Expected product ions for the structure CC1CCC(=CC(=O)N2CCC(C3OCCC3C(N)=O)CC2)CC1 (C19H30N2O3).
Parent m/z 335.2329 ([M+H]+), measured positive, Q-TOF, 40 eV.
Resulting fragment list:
{67.0552 | 25 <C5H7+>; 81.0708 | 83 <C6H9+>; 91.0550 | 32 <C7H7+>; 93.0706 | 222 <C7H9+>; 95.0865 | 51 <C7H11+>; 107.0862 | 28 <C8H11+>; 109.1019 | 370 <C8H13+>; 119.0861 | 60 <C9H11+>; 137.0971 | 911 <C9H13O+>; 152.1080 | 32 <C9H14NO+>; 153.0919 | 45 <C9H13O2+>; 164.1077 | 25 <C10H14NO+>; 170.1182 | 55 <C9H16NO2+>; 182.1181 | 401 <C10H16NO2+>; 199.1452 | 999 <C10H19N2O2+>}
CCS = 186.4
